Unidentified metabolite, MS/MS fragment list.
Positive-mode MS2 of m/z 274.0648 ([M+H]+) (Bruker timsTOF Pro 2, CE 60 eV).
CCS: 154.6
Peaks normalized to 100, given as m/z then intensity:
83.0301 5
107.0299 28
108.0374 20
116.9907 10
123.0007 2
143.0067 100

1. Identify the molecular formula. C12H13ClFNO3
2. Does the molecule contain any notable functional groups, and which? ester; amide; methoxy; benzene ring; aryl fluoride; aryl chloride
3. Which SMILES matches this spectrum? COC(=O)C(C)NC(=O)Cc1ccc(F)cc1Cl
